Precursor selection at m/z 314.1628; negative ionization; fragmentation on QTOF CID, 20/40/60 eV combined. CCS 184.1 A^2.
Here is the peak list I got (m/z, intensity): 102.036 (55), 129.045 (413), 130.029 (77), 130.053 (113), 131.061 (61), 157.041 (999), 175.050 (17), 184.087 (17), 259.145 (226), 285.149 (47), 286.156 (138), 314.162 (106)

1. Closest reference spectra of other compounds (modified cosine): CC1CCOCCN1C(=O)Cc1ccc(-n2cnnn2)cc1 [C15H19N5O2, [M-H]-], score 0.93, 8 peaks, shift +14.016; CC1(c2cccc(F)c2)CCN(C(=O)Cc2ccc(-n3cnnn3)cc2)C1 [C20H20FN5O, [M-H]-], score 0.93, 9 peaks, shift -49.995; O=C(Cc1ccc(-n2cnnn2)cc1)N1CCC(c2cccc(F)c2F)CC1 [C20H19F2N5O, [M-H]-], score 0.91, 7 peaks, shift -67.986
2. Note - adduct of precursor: [M-H]-
3. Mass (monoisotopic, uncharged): 315.1695
4. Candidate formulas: C10H27Cl2N7 (-1.3 ppm), C16H21N5O2 (+1.7 ppm), C12H26FNO7 (+2.4 ppm), C8H26ClN9S (-6.2 ppm), C9H26N5O5P (+9.3 ppm); 24 CHNOPSFCl formulas within 10 ppm
5. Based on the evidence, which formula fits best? C16H21N5O2
6. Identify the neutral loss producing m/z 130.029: C8H16N4O
7. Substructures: amide, benzene ring, morpholine
8. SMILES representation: CC1CN(C(=O)Cc2ccc(-n3cnnn3)cc2)CC(C)(C)O1
